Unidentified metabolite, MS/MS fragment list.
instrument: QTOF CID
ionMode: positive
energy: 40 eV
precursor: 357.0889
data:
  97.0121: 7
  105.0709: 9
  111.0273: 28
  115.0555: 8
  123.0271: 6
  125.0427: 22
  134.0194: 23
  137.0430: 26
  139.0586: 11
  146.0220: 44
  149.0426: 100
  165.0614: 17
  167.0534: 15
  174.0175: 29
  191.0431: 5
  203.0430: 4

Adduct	[M+H]+
Formula	C16H15F3N2O2S
Name	N-({4-methyl-4H,6H,7H-thieno[3,2-c]pyran-4-yl}methyl)-3-(trifluoromethyl)pyridine-2-carboxamide
Smiles	CC1(CNC(=O)c2ncccc2C(F)(F)F)OCCc2sccc21
